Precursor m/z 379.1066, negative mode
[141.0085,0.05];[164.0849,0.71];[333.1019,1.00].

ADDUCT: [M+HCOO]-
FORMULA: C15H18N4O3S
NEUTRAL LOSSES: CH2O2 (formic acid from the adduct) to 333.1019
NAME: (3R,4S)-1-(benzenesulfonyl)-4-(1-methyl-1H-pyrazol-4-yl)pyrrolidine-3-carboxamide
SMILES: Cn1cc(C2CN(S(=O)(=O)c3ccccc3)CC2C(N)=O)cn1
INSTRUMENT: Bruker timsTOF Pro 2
COLLISION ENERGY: stepped 20/40 eV
CCS: 178.8
